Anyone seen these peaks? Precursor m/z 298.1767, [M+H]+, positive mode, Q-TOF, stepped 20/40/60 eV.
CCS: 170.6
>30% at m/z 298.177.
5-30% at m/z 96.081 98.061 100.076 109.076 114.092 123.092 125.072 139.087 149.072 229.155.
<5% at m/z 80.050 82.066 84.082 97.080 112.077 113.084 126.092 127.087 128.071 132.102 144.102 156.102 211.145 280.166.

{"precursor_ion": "C14H24N3O4+", "fragments": "149.072 C8H9N2O+; 139.087 C7H11N2O+; 125.072 C6H9N2O+; 123.092 C7H11N2+; 114.092 C6H12NO+; 109.076 C6H9N2+; 98.061 C5H8NO+; 96.081 C6H10N+", "formula": "C14H23N3O4", "smiles": "Cc1nn(C)c(C)c1OCC(=O)N1CCCC(O)(CO)C1", "name": "1-[3-hydroxy-3-(hydroxymethyl)piperidin-1-yl]-2-[(1,3,5-trimethyl-1H-pyrazol-4-yl)oxy]ethan-1-one"}
